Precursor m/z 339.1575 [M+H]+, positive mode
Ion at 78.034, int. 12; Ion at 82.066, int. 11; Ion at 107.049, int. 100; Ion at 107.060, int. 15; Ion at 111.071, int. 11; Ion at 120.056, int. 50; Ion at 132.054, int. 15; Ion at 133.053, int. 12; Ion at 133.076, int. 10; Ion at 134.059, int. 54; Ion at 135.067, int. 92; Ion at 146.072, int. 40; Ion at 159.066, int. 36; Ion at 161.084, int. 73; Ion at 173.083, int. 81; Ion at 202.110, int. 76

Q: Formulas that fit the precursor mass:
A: C14H24F6S (-0.2 ppm), C15H27ClO6 (+1.8 ppm), C17H18N6O2 (+3.3 ppm), C9H19F5N6O2 (+3.7 ppm), C8H21F3N6O5 (-6.9 ppm); 53 CHNOPSFCl formulas within 10 ppm
Q: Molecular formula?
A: C17H18N6O2
Q: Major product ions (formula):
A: 173.083 C9H9N4+; 161.084 C8H9N4+; 159.066 C8H7N4+; 146.072 C8H8N3+; 135.067 C6H7N4+; 132.054 C7H6N3+; 120.056 C6H6N3+; 107.060 C6H7N2+
Q: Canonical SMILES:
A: O=C(COc1cccnc1)N1CCC(Nc2ccc3nccn3n2)C1
Q: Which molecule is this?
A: 1-[3-({imidazo[1,2-b]pyridazin-6-yl}amino)pyrrolidin-1-yl]-2-(pyridin-3-yloxy)ethan-1-one
Q: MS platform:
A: Bruker timsTOF Pro 2
Q: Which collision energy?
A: 60 eV
Q: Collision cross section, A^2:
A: 175.2
